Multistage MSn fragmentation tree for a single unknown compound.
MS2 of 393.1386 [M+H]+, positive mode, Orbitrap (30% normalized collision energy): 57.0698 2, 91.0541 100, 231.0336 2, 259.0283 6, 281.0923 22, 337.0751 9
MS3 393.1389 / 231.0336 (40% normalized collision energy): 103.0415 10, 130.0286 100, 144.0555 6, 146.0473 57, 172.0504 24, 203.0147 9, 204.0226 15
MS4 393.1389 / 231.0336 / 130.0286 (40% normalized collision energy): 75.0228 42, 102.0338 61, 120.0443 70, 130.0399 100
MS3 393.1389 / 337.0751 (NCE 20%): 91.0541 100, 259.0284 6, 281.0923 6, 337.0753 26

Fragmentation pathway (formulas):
C21H21N4O2S+, minus C11H14O gives C10H7N4OS+, minus C2H3N3S gives C8H4NO+
C21H21N4O2S+, minus C4H8 gives C17H13N4O2S+
1. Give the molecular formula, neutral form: C21H20N4O2S
2. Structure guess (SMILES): O=c1c2ccccc2c(-c2nnc(SC(C)CC)o2)nn1Cc1ccccc1
